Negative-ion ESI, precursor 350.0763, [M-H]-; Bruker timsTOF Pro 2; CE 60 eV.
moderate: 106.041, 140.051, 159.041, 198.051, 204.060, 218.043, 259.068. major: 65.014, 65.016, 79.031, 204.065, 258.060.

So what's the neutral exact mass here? 351.0831. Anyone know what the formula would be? C16H12F3N3O3. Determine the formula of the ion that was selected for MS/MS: C16H11F3N3O3-. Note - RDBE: 11. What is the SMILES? O=C(O)c1cnc(C(=O)N2CCc3cc(C(F)(F)F)ccc3C2)cn1. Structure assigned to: 5-[6-(trifluoromethyl)-1,2,3,4-tetrahydroisoquinoline-2-carbonyl]pyrazine-2-carboxylic acid.
